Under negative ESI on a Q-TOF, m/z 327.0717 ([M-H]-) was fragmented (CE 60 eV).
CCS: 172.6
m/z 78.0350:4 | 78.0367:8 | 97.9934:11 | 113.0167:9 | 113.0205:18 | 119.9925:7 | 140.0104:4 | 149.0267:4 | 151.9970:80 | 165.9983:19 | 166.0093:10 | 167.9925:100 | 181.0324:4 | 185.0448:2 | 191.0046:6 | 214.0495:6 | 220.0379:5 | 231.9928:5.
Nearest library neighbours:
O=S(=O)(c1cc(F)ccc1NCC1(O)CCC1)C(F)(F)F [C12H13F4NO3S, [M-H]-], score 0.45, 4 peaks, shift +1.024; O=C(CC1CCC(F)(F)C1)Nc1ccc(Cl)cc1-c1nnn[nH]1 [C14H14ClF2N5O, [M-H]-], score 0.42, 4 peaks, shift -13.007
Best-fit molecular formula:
C16H13FN4OS
Elemental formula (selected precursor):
C16H12FN4OS-
Structure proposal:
Cn1ccnc1Sc1ccc(F)cc1NC(=O)c1cccnc1
